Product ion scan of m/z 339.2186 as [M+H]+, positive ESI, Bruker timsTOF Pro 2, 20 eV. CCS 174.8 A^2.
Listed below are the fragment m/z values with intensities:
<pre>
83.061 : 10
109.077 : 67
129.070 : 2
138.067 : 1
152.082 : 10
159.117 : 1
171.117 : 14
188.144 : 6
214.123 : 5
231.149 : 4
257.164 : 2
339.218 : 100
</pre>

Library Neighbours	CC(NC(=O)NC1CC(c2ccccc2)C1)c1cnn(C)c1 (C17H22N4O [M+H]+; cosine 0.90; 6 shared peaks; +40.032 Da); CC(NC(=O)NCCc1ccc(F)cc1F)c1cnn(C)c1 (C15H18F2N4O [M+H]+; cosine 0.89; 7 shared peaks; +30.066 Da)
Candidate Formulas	C20H26N4O (+2.0 ppm), C10H24F2N10O (+3.1 ppm), C12H30N6O3S (+3.9 ppm), C14H28F2N4O3 (-4.8 ppm), C17H32F2O2S (+6.6 ppm); 25 CHNOPSFCl formulas within 10 ppm
Formula	C20H26N4O
Smiles	CC(NC(=O)NCC1CC12CCCc1ccccc12)c1cnn(C)c1
